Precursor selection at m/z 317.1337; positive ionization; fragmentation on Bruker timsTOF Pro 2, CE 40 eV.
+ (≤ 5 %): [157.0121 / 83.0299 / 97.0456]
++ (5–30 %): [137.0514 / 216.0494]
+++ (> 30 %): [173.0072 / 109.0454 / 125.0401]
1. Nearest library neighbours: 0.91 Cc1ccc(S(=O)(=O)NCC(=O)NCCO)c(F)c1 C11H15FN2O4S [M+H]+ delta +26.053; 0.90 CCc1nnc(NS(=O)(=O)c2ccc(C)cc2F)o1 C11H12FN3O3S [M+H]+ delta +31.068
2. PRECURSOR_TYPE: [M+H]+
3. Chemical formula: C14H21FN2O3S
4. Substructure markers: 109.0454 = fluorobenzyl
5. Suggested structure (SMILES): CCC(C)NC(=O)C(C)NS(=O)(=O)c1ccc(C)cc1F
